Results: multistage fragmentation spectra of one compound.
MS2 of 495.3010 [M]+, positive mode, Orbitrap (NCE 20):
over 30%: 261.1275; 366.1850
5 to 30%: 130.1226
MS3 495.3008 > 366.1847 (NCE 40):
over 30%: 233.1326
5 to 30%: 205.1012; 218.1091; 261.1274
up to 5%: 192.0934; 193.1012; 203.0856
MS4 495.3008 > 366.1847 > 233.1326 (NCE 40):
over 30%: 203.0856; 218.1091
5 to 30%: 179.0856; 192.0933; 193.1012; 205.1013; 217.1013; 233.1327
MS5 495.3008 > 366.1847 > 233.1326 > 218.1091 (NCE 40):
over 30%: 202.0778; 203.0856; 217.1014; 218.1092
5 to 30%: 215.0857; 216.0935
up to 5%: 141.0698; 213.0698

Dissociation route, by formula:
C33H39N2O2+ -(C7H15NO)-> C26H24NO+ -(C8H7NO)-> C18H17+ -(CH3)-> C17H14+
- Empirical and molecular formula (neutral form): C33H39N2O2+
- Output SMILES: Cc1ccc(-c2ccc3c(c2)C=C(C(=O)Nc2ccc(C[N+](C)(C)C4CCOCC4)cc2)CCC3)cc1
